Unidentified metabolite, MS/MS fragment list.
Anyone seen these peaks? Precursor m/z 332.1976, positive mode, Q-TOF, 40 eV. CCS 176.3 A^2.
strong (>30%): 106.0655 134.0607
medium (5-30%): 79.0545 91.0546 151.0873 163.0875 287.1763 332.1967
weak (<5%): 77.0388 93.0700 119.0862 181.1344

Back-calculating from [M+H]+, 332.1976 - 1.0073 yields a neutral mass of 331.1903 Da.
10 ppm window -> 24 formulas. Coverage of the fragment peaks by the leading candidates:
C11H25N9OS +0.1 ppm, 100%
C18H25N3O3 +2.2 ppm, 100%
C12H26N7O2P +5.3 ppm, 100%
Tie-break: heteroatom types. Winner C18H25N3O3 (+2.2 ppm, RDBE 8); runner-up C11H25N9OS needs more element kinds.
The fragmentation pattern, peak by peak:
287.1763 C17H23N2O2+, loss of formamide (or NH3 + CO) (CH3NO)
163.0875 C9H11N2O+, loss of C9H15NO2
151.0873 C8H11N2O+, loss of C10H15NO2
134.0607 C8H8NO+, loss of C10H18N2O2
119.0862 C9H11+, loss of C9H15N3O3
106.0655 C7H8N+, loss of C11H18N2O3
93.0700 C7H9+, loss of C11H17N3O3
91.0546 C7H7+, loss of C11H19N3O3
79.0545 C6H7+, loss of C12H19N3O3
For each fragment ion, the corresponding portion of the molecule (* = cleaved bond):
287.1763 *C1CCC(C2CCN(C(=O)c3cc(CC)ccn3)CC2)O1
151.0873 *N(*)C(=O)c1cc(CC)ccn1
134.0607 *C(=O)c1cc(CC)ccn1
106.0655 *c1cc(CC)ccn1
In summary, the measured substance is CCc1ccnc(C(=O)N2CCC(C3CCC(C(N)=O)O3)CC2)c1, of composition C18H25N3O3.
FYI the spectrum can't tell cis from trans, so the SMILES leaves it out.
